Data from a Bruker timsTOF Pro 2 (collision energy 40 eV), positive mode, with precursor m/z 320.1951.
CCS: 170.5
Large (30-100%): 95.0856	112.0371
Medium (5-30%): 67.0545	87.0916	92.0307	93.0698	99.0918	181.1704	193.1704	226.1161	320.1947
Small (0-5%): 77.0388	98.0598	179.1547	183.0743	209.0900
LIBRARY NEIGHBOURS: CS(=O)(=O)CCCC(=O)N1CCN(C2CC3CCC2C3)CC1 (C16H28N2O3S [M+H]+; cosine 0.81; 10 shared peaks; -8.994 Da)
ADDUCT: [M+H]+
NEUTRAL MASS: 319.1871
CANDIDATE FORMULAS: C10H22FN9O2 (-0.7 ppm), C15H24F3N3O (+2.1 ppm), C17H25N3O3 (-5.5 ppm); 16 CHNOPSFCl formulas within 10 ppm
FORMULA: C15H24F3N3O
FRAGMENTS: 226.1161 C8H15F3N3O+, 181.1704 C11H21N2+, 112.0371 C3H5F3N+, 95.0856 C7H11+, 87.0916 C4H11N2+
SMILES: O=C(CNCC(F)(F)F)N1CCN(C2CC3CCC2C3)CC1
